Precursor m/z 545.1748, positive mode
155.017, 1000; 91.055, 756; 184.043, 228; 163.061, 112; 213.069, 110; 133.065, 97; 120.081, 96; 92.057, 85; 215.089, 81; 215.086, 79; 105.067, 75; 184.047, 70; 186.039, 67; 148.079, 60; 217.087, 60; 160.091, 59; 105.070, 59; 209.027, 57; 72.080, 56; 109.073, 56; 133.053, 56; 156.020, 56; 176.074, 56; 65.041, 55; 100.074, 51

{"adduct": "[2M+H]+", "neutral_mass": "272.0831", "formula": "C11H16N2O4S", "diagnostic_ions": "91.055 = benzyl/tropylium", "groups": "amide; methoxy; sulfonamide; benzene ring", "smiles": "O=S(=O)(NC)c1cccc(CNC(=O)COC)c1", "instrument": "Bruker timsTOF Pro 2", "collision_energy": "60 eV", "ccs": "214.2"}
